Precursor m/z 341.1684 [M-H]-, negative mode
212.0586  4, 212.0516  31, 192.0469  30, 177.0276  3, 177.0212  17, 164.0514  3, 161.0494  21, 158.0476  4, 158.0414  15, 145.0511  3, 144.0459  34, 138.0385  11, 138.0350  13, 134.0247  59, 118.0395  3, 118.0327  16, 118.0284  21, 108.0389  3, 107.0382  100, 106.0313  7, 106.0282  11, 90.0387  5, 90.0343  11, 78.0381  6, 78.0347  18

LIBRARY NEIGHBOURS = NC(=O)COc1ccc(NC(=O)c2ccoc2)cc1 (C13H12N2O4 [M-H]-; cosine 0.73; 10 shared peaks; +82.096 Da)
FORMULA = C17H24F2N2O3
FRAGMENTS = 192.0469 C10H7FNO2-; 144.0459 C9H6NO-; 134.0247 C7H4NO2-; 118.0284 C7H4NO-; 78.0347 C5H4N-
SMILES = C1(CCO)CCCN(C(C)C(=O)Nc2ccc(OC(F)F)cc2)C1
NAME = N-[4-(difluoromethoxy)phenyl]-2-[3-(2-hydroxyethyl)piperidin-1-yl]propanamide
INSTRUMENT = Bruker timsTOF Pro 2
COLLISION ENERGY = 60 eV
CCS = 182.5
